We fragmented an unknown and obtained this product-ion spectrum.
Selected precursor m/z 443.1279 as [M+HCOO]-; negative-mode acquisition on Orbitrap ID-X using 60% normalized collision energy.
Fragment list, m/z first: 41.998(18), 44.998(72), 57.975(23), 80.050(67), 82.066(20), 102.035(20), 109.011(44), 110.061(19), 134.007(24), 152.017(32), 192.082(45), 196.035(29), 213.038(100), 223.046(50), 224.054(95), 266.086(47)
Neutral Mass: 398.1300
Formula: C21H22N2O4S
Groups: amide, alcohol, benzene ring, pyrrolidine
Smiles: O=C(C(c1ccccc1)n1sc2ccccc2c1=O)N1CC(CO)C(CO)C1
